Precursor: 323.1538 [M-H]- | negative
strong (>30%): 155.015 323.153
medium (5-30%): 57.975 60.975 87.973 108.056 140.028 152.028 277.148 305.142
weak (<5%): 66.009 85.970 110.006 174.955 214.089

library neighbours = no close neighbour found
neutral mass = 324.1620
formula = C15H24N4O2S
smiles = CC1CCCC(NC(=O)C[S+]([O-])c2n[nH]c(C3CC3)n2)C1C
instrument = Orbitrap ID-X
collision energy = stepped or merged NCE 20/30/60
